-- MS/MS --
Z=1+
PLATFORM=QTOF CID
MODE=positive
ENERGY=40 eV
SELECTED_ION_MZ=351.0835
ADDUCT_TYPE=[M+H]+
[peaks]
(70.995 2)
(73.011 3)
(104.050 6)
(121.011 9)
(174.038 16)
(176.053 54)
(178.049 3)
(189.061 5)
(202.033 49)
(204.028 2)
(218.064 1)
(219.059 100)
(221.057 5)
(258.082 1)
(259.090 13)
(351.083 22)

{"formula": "C16H18N2O3S2", "name": "4-methyl-N-(3-methyl-1,1-dioxo-1lambda6-thiolan-3-yl)-2-phenyl-1,3-thiazole-5-carboxamide", "smiles": "Cc1nc(-c2ccccc2)sc1C(=O)NC1(C)CCS(=O)(=O)C1"}
